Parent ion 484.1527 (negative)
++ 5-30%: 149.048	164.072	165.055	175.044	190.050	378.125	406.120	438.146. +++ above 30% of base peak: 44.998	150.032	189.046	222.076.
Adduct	[M+HCOO]-
Formula	C23H22FN3O5
Groups	amide, ketone, methoxy, benzene ring, aryl fluoride
Smiles	COc1cc(C(C)=O)ccc1OCC(=O)NCCn1nc(-c2ccc(F)cc2)ccc1=O
Instrument	Orbitrap ID-X
Collision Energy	stepped or merged NCE 15/20/60
